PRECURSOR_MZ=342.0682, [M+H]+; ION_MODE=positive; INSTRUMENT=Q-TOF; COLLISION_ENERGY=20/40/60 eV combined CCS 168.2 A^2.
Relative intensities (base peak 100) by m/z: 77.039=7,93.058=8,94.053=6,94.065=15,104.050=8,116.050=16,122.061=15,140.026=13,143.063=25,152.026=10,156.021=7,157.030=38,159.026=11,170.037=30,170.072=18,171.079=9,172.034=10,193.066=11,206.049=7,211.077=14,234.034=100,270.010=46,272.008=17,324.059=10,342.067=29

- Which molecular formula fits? C14H16ClN3O3S
- Any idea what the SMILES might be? O=S(=O)(Nc1cccc(CO)c1Cl)c1ccnn1C1CCC1
- Known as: N-[2-chloro-3-(hydroxymethyl)phenyl]-1-cyclobutyl-1H-pyrazole-5-sulfonamide
